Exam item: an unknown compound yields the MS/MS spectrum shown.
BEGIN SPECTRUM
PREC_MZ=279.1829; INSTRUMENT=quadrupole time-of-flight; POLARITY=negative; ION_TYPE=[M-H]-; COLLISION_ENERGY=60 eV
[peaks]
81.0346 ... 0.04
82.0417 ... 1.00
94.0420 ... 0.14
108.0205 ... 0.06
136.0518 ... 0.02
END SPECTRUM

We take [M-H]-, so the intact neutral weighs 279.1829 + 1.0073 = 280.1902 Da.
Tolerance 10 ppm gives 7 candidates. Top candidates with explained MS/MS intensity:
C14H24N4O2 +0.9 ppm, 100%
C11H25FN4O3 -3.2 ppm, 90%
C9H25ClN8 +3.9 ppm, 18%
C12H29N2O3P -5.0 ppm, 97%
C12H23F3N4 +9.6 ppm, 89%
Formula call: C14H24N4O2 | +0.9 ppm | RDBE 5
Going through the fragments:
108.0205 C4H2N3O-, loss of C10H21NO
94.0420 C4H4N3-, loss of C10H19NO2
82.0417 C3H4N3-, loss of C11H19NO2
81.0346 C5H5O-, loss of C9H18N4O
Suggested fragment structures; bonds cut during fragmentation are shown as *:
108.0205 *C(=O)N=c1cc[nH]n1*
94.0420 *Cn1[nH]ccc1=N*
82.0417 *N=c1cc[nH]n1*
Match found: C14H24N4O2 / CCCn1[nH]ccc1=NC(=O)CN1CCOCC(C)C1
